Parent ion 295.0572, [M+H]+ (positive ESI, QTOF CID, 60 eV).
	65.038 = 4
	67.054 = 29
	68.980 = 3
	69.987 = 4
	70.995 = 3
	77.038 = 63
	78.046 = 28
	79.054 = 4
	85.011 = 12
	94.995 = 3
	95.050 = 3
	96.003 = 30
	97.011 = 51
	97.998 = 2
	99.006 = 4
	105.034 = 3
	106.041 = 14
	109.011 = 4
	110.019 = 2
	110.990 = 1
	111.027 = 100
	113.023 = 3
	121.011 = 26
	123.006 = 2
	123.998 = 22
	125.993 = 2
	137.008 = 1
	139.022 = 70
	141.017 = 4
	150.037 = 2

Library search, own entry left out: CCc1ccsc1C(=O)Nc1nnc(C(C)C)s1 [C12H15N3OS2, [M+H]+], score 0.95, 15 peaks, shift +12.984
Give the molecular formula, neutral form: C13H14N2O2S2
Rings/DBs: 8
Best-matching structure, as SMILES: CCc1ccsc1C(=O)Nc1nc2c(s1)COCC2
